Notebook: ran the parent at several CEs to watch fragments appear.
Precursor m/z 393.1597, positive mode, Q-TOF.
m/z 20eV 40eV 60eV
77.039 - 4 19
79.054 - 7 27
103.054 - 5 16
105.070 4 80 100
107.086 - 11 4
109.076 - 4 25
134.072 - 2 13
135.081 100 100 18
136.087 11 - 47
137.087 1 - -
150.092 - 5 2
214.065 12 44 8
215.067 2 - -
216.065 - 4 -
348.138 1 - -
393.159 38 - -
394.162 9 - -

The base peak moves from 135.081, C9H11O+, at the lowest energy to 105.070, C8H9+, at the highest.
{"adduct": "[M+H]+", "fragments": "136.087 C7H10N3+; 135.081 C9H11O+; 134.072 C7H8N3+; 109.076 C6H9N2+; 107.086 C8H11+; 105.070 C8H9+; 103.054 C8H7+; 79.054 C6H7+", "formula": "C18H24N4O4S", "smiles": "COc1ccc(C)cc1CNC(=O)C1c2cnn(C)c2CCN1S(C)(=O)=O"}
